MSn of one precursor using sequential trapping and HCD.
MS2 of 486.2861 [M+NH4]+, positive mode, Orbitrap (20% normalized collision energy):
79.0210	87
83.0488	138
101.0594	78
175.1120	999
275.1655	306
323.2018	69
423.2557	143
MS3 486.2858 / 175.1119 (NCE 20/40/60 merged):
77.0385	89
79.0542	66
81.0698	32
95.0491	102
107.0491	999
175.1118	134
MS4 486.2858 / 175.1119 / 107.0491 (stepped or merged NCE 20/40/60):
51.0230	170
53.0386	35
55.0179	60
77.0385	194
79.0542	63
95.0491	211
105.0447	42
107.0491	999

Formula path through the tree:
C28H40NO6+, minus C16H25NO5 gives C12H15O+
{"formula": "C28H36O6", "class": "Benzenoids > Benzene and substituted derivatives > Diphenylmethanes", "smiles": "CCC(C)(Oc1ccc(C2(c3ccc(OC(C)(CC)C(=O)O)cc3)CCCCC2)cc1)C(=O)O", "name": "clinofibrate"}
